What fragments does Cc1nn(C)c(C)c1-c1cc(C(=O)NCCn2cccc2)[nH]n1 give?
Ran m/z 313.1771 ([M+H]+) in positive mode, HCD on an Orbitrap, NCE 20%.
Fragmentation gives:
Abundant, over 30%: 246.1347 [C12H16N5O+],295.1664 [C16H19N6+],313.1768 [C16H21N6O+]
Less abundant, 5 to 30%: 203.0928 [C10H11N4O+]
